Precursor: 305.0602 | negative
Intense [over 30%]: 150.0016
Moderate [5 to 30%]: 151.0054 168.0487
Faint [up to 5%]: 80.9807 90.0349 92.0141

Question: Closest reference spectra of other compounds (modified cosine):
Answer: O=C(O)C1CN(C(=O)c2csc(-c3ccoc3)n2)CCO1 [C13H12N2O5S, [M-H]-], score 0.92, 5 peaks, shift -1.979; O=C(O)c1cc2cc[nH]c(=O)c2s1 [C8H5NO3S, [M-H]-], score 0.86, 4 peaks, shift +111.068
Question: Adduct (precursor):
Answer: [M-H]-
Question: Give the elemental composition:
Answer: C14H14N2O4S
Question: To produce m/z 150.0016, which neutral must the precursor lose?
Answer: C7H9NO3
Question: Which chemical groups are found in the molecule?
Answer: carboxylic acid; amide; pyrrolidine; furan; thiazole
Question: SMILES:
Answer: CC1(C(=O)O)CCN(C(=O)c2csc(-c3ccoc3)n2)C1
Question: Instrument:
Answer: Bruker timsTOF Pro 2
Question: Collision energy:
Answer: 40 eV
Question: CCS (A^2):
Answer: 186.6
